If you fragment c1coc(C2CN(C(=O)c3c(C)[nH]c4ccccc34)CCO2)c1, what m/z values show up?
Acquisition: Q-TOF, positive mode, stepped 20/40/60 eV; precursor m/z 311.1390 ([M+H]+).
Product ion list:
158.0607 100 C10H8NO+
130.0658 24 C9H8N+
154.0869 18 C8H12NO2+
224.1078 14
311.1399 11 C18H19N2O3+
103.0548 8
180.0815 4
138.0556 4 C7H8NO2+
77.0396 4 C6H5+
181.0884 3
132.0816 3 C9H10N+
196.1127 3
